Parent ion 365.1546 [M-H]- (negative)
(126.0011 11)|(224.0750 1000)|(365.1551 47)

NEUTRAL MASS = 366.1613
CANDIDATE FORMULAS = C18H26N2O4S (+1.5 ppm), C21H23ClN4 (+2.1 ppm), C11H21ClF2N10 (+3.1 ppm), C9H25F2N6O5P (+7.3 ppm); 77 CHNOPSFCl formulas within 10 ppm
FORMULA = C18H26N2O4S
FRAGMENTS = 224.0750 C11H14NO2S-
SMILES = C1CCOC1C(C)NC(=O)c1ccc(C(=O)NC(C)C2CCCO2)s1
INSTRUMENT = Bruker timsTOF Pro 2
COLLISION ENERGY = stepped 20/40/60 eV
CCS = 198.9
